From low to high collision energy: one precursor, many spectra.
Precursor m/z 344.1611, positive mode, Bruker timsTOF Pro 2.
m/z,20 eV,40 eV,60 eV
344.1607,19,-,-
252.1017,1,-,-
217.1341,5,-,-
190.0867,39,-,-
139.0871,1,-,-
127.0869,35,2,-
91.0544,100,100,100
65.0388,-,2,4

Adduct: [M+H]+
Fragments: 190.0867 C11H12NO2+; 127.0869 C6H11N2O+; 91.0544 C7H7+
Formula: C18H21N3O4
Smiles: Cc1cc(CN(C)C(=O)C2COCC(=O)N2Cc2ccccc2)no1
Name: 4-benzyl-N-methyl-N-[(5-methyl-1,2-oxazol-3-yl)methyl]-5-oxomorpholine-3-carboxamide
